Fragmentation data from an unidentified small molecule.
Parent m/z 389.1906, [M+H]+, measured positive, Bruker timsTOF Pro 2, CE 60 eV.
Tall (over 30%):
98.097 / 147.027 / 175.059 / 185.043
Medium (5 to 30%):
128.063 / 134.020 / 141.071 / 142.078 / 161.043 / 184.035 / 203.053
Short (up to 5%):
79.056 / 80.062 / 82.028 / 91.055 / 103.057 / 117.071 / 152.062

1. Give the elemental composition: C21H28N2O3S
2. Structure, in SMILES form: CN(CC(=O)O)C1CCCN(C(=O)CCCc2csc3ccccc23)CC1
